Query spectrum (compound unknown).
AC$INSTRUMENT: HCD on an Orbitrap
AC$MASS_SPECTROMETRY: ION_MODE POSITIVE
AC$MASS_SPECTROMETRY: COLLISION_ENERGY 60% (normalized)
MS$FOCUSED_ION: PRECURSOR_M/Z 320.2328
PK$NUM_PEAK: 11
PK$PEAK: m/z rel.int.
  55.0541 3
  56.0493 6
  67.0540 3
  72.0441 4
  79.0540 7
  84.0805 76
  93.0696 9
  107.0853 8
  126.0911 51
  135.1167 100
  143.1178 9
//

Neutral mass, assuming [M+H]+: 320.2328 - 1.0073 = 319.2255 Da.
The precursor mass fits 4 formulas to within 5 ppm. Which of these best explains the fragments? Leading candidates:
C13H30ClN7 +1.3 ppm, 32%
C18H29N3O2 -1.4 ppm, 100%
C11H26FN9O +3.4 ppm, 100%
C11H29N9S -3.6 ppm, 77%
Coverage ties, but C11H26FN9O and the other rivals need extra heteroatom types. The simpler C18H29N3O2 is right (-1.4 ppm; RDBE 6).
Peak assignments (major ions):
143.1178 C7H15N2O+, loss of C11H15NO
135.1167 C10H15+, loss of C8H15N3O2
126.0911 C7H12NO+, loss of C11H18N2O
93.0696 C7H9+, loss of C11H21N3O2
84.0805 C5H10N+, loss of C13H20N2O2; tetrahydropyridinium (piperidine type)
Likely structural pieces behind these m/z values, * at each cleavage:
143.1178 *NC1CCN(C(C)=O)CC1
135.1167 *C12CC3CC(CC(C3)C1)C2
126.0911 *C1CCN(C(C)=O)CC1
84.0805 *C1CCN(*)CC1
Class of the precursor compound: Piperidines / N-acylpiperidines
Identified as C1C2CC3CC1CC(NC(=O)NC1CCN(C(C)=O)CC1)(C2)C3 (molecular formula C18H29N3O2).
